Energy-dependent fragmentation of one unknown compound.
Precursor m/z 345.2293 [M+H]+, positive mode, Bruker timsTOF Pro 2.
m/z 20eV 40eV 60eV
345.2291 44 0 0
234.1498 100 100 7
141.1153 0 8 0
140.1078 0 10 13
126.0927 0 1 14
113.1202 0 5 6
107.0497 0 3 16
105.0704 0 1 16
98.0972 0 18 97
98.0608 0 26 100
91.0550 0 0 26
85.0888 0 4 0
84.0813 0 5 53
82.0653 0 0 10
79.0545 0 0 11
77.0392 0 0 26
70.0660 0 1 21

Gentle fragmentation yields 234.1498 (C14H20NO2+) as the main ion, while stronger fragmentation makes 98.0608 (C5H8NO+) the main ion.
1. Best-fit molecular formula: C19H28N4O2
2. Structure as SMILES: CCn1c(C)nnc1CN1CC(COc2ccccc2)OC(C)(C)C1
